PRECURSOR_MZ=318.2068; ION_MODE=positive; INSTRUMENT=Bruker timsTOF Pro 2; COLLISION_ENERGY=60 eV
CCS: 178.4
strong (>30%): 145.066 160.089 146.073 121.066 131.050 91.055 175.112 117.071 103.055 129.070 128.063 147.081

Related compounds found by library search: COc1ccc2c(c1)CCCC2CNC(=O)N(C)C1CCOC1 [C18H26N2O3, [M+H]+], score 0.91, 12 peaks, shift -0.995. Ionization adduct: [M+H]+. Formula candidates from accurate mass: C19H27NO3 (+1.4 ppm), C9H25F2N7O3 (+2.6 ppm), C14H28ClN5O (+4.1 ppm), C17H24FN5 (-6.5 ppm), C16H31NO3S (-9.3 ppm); 13 CHNOPSFCl formulas within 10 ppm. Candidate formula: C19H27NO3. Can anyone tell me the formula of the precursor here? C19H28NO3+. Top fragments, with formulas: 160.089 C11H12O+; 146.073 C10H10O+; 145.066 C10H9O+; 131.050 C9H7O+; 121.066 C8H9O+. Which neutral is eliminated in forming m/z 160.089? C8H16NO2. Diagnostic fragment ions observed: 91.055 = benzyl/tropylium. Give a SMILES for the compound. COc1ccc2c(c1)CCCC2CNC(=O)CCC1CCOC1. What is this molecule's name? N-[(6-methoxy-1,2,3,4-tetrahydronaphthalen-1-yl)methyl]-3-(oxolan-3-yl)propanamide.
